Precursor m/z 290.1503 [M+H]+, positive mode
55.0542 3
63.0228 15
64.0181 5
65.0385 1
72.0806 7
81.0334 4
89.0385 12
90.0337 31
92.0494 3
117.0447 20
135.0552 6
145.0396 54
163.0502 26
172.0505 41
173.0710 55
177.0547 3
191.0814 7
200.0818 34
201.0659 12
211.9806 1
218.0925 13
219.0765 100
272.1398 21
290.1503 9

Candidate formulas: C15H19N3O3 (+1.3 ppm), C10H22F3N3OS (-1.9 ppm), C12H20FN3O4 (-2.6 ppm), C9H20N7O2P (+4.9 ppm); 11 CHNOPSFCl formulas within 5 ppm
Formula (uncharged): C15H19N3O3
Which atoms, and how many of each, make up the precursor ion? C15H20N3O3+
What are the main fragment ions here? 272.1398 C15H18N3O2+; 200.0818 C11H10N3O+; 173.0710 C10H9N2O+; 172.0505 C9H6N3O+; 145.0396 C8H5N2O+
Which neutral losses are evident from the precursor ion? H2O (water) to 272.1398
What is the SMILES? CCn1nc(C(=O)NC(C)(C)CO)c(=O)c2ccccc21
Instrument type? Orbitrap ID-X, MSn scans merged into one pseudo-MS2
Which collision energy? merged NCE 20/30/40/60
